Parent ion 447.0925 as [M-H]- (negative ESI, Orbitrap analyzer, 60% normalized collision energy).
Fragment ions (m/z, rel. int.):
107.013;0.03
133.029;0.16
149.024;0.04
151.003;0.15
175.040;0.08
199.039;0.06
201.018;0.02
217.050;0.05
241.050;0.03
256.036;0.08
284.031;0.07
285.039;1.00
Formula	C21H20O11
Groups	phenol; alcohol; glycoside; benzene ring
Smiles	c1cc(-c2cc(=O)c3c(O)cc(O)cc3o2)cc(O)c1OC1OC(CO)C(O)C(O)C1O
Name	luteolin-4'-o-glucoside
